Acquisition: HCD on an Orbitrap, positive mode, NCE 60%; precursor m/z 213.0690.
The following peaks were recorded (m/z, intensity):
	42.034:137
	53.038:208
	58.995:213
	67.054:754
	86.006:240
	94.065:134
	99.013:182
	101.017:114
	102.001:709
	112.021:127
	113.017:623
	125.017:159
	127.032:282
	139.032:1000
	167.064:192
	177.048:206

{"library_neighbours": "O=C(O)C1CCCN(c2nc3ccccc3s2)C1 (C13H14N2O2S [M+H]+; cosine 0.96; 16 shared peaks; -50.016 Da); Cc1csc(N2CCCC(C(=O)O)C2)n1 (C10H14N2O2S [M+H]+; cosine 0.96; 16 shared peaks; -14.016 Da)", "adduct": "[M+H]+", "neutral_mass": "212.0619", "candidate_formulas": "C8H14ClFO3 (+0.8 ppm), C9H12N2O2S (-1.1 ppm), C7H14FO4P (+1.6 ppm), C7H6F2N6 (-2.2 ppm); 7 CHNOPSFCl formulas within 5 ppm", "formula": "C9H12N2O2S", "fragments": "139.032 C6H7N2S+; 127.032 C5H7N2S+; 113.017 C4H5N2S+; 86.006 C3H4NS+; 67.054 C5H7+", "smiles": "O=C(O)C1CCCN(c2nccs2)C1"}
